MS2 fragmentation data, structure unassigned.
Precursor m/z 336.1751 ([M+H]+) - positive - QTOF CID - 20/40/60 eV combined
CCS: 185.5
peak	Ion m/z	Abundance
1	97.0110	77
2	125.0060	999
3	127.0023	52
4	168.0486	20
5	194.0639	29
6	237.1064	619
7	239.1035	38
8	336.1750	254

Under [M+H]+, neutral M equals 336.1751 - 1.0073 = 335.1678 Da.
Formula: C17H25N3O2S, +3.2 ppm, RDBE 7 (one of 35 candidates at 10 ppm).
Product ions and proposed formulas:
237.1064 C12H17N2OS+, loss of C5H9NO
125.0060 C6H5OS+, loss of C11H21N3O
97.0110 C5H5S+, loss of C12H21N3O2
Proposed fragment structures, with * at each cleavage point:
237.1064 *C(C)N1CCN(C(=O)c2cscc2C)CC1
125.0060 *C(=O)c1cscc1C
97.0110 *c1cscc1C
Conclusion: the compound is Cc1cscc1C(=O)N1CCN(C(C)C(=O)N2CCCC2)CC1, formula C17H25N3O2S.
